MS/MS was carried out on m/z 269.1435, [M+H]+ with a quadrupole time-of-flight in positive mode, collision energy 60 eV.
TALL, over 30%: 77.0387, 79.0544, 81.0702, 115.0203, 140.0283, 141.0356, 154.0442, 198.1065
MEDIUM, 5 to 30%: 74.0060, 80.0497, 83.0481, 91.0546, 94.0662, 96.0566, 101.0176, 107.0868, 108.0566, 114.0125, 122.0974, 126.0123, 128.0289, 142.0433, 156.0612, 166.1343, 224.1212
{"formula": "C12H20N4OS", "fragments": "198.1065 C9H16N3S+, 154.0442 C6H8N3S+, 140.0283 C5H6N3S+, 128.0289 C4H6N3S+, 81.0702 C6H9+", "smiles": "CC(Sc1nc(CCC2CCCC2)n[nH]1)C(N)=O"}
